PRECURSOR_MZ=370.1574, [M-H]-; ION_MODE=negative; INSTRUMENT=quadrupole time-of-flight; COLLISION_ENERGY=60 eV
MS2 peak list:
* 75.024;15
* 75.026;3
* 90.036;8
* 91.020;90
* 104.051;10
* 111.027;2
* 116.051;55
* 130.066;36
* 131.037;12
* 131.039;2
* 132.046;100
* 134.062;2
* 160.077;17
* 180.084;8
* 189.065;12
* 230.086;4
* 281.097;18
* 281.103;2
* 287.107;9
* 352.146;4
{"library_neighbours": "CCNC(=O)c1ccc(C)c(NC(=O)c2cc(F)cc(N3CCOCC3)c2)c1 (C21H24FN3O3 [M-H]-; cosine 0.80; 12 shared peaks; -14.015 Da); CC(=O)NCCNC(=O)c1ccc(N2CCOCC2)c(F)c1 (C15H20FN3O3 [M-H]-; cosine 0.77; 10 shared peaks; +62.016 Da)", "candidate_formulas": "C20H22FN3O3 (+0.4 ppm), C17H29ClF3NS (-3.9 ppm), C14H27ClFN3O5 (+6.3 ppm), C13H27FN3O6P (+6.8 ppm); 70 CHNOPSFCl formulas within 10 ppm", "formula": "C20H22FN3O3", "precursor_ion": "C20H21FN3O3-", "fragments": "189.065 C10H9N2O2-, 160.077 C10H10NO-, 132.046 C8H6NO-, 131.037 C8H5NO-, 130.066 C9H8N-, 116.051 C8H6N-, 104.051 C7H6N-, 75.024 C6H3-", "rdbe": "11", "smiles": "CNC(=O)c1ccc(C)c(NC(=O)c2ccc(N3CCOCC3)c(F)c2)c1"}
